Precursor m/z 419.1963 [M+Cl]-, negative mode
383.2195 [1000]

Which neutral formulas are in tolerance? C20H28N6O2 (-1.2 ppm), C11H30FN10O2P (-1.5 ppm), C12H30ClFN10O (-2.0 ppm), C18H37ClO6 (-2.5 ppm), C17H37FN2O2S2 (-3.0 ppm); 30 CHNOPSFCl formulas within 5 ppm. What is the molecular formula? C20H28N6O2. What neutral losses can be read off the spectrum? ClH (hydrogen chloride) to 383.2195. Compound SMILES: CC1Cc2c(C(=O)N3CCC(n4nnc5c4CCCC5)CC3)n[nH]c2C(C)O1. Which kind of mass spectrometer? Orbitrap ID-X. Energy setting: NCE 20%.
